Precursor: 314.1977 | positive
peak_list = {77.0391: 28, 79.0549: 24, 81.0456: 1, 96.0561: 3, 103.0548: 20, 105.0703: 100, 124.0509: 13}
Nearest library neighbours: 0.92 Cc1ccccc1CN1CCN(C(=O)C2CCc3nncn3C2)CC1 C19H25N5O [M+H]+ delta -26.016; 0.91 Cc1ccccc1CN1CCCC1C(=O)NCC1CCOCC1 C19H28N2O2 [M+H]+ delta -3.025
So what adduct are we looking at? [M+H]+
Top-ranked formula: C17H23N5O
What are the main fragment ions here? 124.0509 C5H6N3O+, 105.0703 C8H9+, 103.0548 C8H7+, 79.0549 C6H7+, 77.0391 C6H5+
Which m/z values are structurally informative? 77.0391 = phenyl
Resolved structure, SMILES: Cc1ccccc1CN1CCN(C(=O)Nc2ccnn2C)CC1
Which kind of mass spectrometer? Bruker timsTOF Pro 2
CE: 60 eV
CCS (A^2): 178.6
